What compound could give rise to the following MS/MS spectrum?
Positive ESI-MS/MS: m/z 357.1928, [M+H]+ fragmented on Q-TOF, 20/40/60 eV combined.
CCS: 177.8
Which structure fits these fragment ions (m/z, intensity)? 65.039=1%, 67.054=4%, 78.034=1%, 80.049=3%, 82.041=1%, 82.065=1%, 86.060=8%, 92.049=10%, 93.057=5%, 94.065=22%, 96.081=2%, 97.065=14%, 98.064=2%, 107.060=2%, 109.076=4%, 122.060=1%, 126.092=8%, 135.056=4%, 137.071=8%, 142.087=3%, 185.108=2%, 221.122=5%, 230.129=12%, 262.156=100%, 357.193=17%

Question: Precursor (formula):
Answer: C19H25N4O3+
Question: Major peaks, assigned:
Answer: 262.156 C14H20N3O2+, 230.129 C13H16N3O+, 97.065 C6H9O+, 94.065 C6H8N+, 92.049 C6H6N+
Question: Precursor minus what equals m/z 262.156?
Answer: C5H5NO
Question: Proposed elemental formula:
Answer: C19H24N4O3
Question: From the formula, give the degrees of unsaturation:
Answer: 10
Question: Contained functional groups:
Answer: amide, methoxy, tertiary amine, pyridine, pyrrolidine
Question: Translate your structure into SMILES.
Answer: COC1CC(COc2cccnc2)N(CC(=O)NCc2cccnc2)C1
Question: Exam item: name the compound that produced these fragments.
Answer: 2-[(2S,4R)-4-methoxy-2-[(pyridin-3-yloxy)methyl]pyrrolidin-1-yl]-N-[(pyridin-3-yl)methyl]acetamide
